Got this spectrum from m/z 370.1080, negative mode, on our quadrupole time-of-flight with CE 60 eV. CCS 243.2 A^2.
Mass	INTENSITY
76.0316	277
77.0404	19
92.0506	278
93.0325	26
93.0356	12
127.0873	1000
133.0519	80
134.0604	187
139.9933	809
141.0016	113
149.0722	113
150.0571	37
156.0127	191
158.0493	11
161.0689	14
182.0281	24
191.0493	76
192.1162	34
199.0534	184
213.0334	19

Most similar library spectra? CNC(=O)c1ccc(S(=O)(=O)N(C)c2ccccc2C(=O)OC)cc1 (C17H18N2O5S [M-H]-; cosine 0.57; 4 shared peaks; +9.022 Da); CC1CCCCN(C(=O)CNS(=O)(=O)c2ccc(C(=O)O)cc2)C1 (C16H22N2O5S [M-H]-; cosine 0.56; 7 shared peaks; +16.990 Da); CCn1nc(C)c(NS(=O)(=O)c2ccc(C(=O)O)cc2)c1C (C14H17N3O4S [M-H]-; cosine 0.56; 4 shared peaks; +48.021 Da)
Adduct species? [M+HCOO]-
Which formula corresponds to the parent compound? C14H19N3O4S
What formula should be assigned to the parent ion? C15H20N3O6S-
How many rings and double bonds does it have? 7
Which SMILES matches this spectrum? CNC(=O)c1ccc(S(=O)(=O)N2CCNC(=O)CC2C)cc1
